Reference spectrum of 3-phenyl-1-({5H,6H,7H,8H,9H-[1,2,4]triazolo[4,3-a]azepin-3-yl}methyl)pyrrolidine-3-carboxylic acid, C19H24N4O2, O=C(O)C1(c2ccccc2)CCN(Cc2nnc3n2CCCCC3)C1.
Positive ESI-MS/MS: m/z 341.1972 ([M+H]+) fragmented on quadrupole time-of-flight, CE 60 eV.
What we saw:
strong (>30%): 129.071 146.097
medium (5-30%): 91.054 105.070 115.055 117.070 128.062 131.086 144.081 158.097 176.107 204.102
weak (<5%): 127.055 138.103 143.074
Ion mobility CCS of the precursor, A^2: 183.2
